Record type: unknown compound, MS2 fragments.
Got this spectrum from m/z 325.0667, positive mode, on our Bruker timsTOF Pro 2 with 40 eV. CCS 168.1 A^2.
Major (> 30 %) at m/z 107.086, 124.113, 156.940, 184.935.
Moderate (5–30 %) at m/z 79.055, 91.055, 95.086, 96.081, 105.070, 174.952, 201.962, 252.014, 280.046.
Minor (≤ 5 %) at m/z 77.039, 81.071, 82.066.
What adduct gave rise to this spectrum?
[M+H]+
Based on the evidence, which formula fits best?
C13H17BrN4O
Propose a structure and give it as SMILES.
NC1CC12CCC(NC(=O)c1ncc(Br)cn1)CC2
